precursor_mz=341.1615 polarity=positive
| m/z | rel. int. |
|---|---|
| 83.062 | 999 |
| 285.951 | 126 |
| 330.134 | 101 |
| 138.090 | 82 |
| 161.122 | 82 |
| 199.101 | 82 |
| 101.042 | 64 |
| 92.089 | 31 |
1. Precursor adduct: [M+H]+
2. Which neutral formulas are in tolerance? C15H29FO3S2 (0.0 ppm), C11H26ClN6O2P (-0.3 ppm), C12H26Cl2N6O (-0.9 ppm), C18H20N4O3 (+2.0 ppm); 50 CHNOPSFCl formulas within 10 ppm
3. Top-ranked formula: C18H20N4O3
4. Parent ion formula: C18H21N4O3+
5. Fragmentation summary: 83.062 C4H7N2+
6. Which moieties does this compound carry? amide, tertiary amine, benzene ring, piperazine, furan
7. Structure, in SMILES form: c1(C)c(C(=O)N2CCN(C)C(c3nc(C)no3)C2)oc2ccccc12
8. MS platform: Bruker timsTOF Pro 2
9. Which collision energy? 60 eV
10. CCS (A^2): 262.2
